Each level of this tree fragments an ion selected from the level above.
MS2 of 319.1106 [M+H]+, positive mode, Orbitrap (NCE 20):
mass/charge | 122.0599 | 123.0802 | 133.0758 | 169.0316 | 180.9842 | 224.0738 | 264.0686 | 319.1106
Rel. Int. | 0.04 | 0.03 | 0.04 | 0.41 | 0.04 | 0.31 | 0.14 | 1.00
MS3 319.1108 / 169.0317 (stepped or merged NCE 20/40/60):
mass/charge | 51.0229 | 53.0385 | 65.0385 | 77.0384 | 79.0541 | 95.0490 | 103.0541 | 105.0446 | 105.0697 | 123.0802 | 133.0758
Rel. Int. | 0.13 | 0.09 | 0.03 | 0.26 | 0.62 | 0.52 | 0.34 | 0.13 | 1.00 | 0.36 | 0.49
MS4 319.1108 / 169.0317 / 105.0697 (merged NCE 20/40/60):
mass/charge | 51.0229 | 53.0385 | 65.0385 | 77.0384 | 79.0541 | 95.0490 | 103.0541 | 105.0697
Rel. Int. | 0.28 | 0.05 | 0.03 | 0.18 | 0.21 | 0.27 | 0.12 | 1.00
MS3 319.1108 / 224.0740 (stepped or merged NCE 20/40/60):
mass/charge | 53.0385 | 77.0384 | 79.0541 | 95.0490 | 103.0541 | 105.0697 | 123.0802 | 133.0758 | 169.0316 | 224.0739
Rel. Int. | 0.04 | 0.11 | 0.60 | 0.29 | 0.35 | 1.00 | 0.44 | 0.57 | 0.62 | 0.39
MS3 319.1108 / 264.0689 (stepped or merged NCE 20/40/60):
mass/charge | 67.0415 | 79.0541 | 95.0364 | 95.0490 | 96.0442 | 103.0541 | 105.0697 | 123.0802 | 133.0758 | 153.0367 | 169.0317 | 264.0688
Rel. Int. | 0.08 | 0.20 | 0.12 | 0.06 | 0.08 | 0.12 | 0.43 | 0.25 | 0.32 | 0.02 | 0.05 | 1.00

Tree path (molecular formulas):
C16H19N2O3S+, minus C8H10N2O gives C8H9O2S+, minus O2S gives C8H9+
C16H19N2O3S+, minus C5H5NO gives C11H14NO2S+
C16H19N2O3S+, minus C3H5N gives C13H14NO3S+
{"formula": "C16H18N2O3S", "smiles": "Cc1ccc(S(=O)(=O)N2CC(Oc3cccnc3)C2)cc1C"}
